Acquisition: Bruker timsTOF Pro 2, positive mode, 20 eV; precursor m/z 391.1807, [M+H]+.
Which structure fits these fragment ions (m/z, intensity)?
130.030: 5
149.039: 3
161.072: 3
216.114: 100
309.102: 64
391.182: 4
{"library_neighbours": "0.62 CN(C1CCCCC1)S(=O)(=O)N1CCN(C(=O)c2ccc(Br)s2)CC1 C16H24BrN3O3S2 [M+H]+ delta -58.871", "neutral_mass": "390.1726", "formula": "C19H26N4O3S", "fragments": "309.102 C13H17N4O3S+, 216.114 C12H14N3O+, 130.030 C8H4NO+", "name": "4-(3-cyanobenzoyl)-N-cyclohexyl-N-methylpiperazine-1-sulfonamide", "smiles": "CN(C1CCCCC1)S(=O)(=O)N1CCN(C(=O)c2cccc(C#N)c2)CC1"}
